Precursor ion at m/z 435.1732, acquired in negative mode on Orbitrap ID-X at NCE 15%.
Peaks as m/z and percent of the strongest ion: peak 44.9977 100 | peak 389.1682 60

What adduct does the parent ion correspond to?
[M+HCOO]-
Which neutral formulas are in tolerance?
C15H26N4O8 (-0.2 ppm), C11H31ClN8OS2 (-0.2 ppm), C21H24F2N2O3 (-1.3 ppm), C24H23FN2O2 (+1.6 ppm), C18H25F3N2O4 (-4.2 ppm); 54 CHNOPSFCl formulas within 5 ppm
Neutral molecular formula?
C21H24F2N2O3
Major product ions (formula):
389.1682 C21H23F2N2O3-
What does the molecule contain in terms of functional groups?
phenol, urea, benzene ring, piperidine
SMILES:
CC(NC(=O)N1CCC(c2ccc(O)cc2)CC1)c1cccc(OC(F)F)c1
